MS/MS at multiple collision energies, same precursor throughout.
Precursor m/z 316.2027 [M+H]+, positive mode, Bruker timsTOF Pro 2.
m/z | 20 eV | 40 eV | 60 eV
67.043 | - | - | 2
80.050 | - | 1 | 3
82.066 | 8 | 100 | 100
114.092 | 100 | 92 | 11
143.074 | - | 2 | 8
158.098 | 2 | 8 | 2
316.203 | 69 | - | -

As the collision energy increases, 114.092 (C6H12NO+) gives way to 82.066 (C5H8N+) as the dominant ion.
{"formula": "C18H25N3O2", "smiles": "COC1CC(C(=O)NCCc2c[nH]c3c(C)cccc23)N(C)C1"}
